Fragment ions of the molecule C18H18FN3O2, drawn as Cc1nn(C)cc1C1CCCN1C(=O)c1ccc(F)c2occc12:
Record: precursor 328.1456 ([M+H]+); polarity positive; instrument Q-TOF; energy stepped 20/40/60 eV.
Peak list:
107.0298:87 135.0247:201 149.1082:26 163.0207:999 232.0778:41 328.1466:291
